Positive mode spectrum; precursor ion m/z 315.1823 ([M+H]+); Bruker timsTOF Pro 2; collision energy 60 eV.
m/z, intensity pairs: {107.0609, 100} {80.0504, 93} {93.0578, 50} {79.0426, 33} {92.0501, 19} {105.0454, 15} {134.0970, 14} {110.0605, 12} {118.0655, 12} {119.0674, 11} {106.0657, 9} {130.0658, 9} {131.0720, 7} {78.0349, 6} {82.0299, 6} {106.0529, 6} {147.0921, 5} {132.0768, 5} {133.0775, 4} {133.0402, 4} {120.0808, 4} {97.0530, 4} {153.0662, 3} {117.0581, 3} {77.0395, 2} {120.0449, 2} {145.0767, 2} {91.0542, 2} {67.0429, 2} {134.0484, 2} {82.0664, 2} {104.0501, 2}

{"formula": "C17H22N4O2", "smiles": "Cc1cc(CCNC(=O)N2CC(C)(C)C2c2ccncc2)on1", "name": "3,3-dimethyl-N-[2-(3-methyl-1,2-oxazol-5-yl)ethyl]-2-(pyridin-4-yl)azetidine-1-carboxamide"}
